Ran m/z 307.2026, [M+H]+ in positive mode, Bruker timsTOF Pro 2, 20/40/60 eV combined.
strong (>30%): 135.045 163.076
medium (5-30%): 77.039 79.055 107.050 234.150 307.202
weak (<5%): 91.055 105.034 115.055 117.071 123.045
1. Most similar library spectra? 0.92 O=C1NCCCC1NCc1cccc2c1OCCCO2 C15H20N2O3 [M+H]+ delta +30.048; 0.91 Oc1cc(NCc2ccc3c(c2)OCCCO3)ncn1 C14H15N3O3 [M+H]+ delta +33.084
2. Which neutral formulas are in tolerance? C14H27FN2O4 (-0.5 ppm), C10H26N8OS (+1.0 ppm), C17H26N2O3 (+3.2 ppm), C22H26O (-9.9 ppm); 15 CHNOPSFCl formulas within 10 ppm
3. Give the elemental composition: C17H26N2O3
4. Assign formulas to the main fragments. 234.150 C14H20NO2+; 163.076 C10H11O2+; 135.045 C8H7O2+
5. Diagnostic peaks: 91.055 = benzyl/tropylium; 77.039 = phenyl
6. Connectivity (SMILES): CC(C)C(NCc1cccc2c1OCCCO2)C(=O)N(C)C
